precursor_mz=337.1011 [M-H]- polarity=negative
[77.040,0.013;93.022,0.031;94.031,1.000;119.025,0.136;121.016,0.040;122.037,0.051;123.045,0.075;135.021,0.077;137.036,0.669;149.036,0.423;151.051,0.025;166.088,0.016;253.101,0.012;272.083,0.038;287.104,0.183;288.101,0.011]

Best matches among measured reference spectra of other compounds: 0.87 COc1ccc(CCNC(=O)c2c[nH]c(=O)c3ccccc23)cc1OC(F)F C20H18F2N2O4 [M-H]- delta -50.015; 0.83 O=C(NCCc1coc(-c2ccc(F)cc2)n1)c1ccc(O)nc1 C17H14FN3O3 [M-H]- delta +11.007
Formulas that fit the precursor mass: C16H16F2N2O4 (+1.7 ppm), C11H22F4N2OS2 (-7.7 ppm), C12H12F2N8O2 (+9.6 ppm); 80 CHNOPSFCl formulas within 10 ppm
Formula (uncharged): C16H16F2N2O4
Candidate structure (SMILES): COc1cc(CCNC(=O)c2ccc(=O)[nH]c2)ccc1OC(F)F
Which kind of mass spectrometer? Bruker timsTOF Pro 2
Which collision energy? 40 eV
Collision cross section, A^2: 174.9
